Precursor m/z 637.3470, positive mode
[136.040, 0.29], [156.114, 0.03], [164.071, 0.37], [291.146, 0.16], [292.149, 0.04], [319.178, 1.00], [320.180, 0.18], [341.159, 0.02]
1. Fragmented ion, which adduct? [2M+H]+
2. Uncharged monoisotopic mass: 318.1692
3. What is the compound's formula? C16H22N4O3
4. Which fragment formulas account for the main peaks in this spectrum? 319.178 C16H23N4O3+; 291.146 C14H19N4O3+; 164.071 C9H10NO2+; 136.040 C7H6NO2+
5. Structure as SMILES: N1(C)C(=O)NC2CN(C(=O)c3c(C)ccnc3OCC)CCC21
6. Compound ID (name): (3aR,7aS)-5-(2-ethoxy-4-methylpyridine-3-carbonyl)-1-methyl-octahydro-1H-imidazo[4,5-c]pyridin-2-one
7. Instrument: Bruker timsTOF Pro 2
8. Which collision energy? 20/40/60 eV combined
9. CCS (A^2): 244.6
